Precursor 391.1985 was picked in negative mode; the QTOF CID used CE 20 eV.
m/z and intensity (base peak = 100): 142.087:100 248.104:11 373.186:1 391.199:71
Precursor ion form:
[M-H]-
Which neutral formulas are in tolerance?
C19H28N4O5 (-0.5 ppm), C11H30ClFN8O4 (-1.2 ppm), C14H31F3N4O3S (-2.9 ppm), C10H27F3N10OS (+4.0 ppm), C11H29FN6O8 (+6.8 ppm); 71 CHNOPSFCl formulas within 10 ppm
So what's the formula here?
C19H28N4O5
Identify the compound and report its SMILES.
Cc1nc(N2CCOCC2)[nH]c(=O)c1CCC(=O)NC1(C(=O)O)CCCCC1
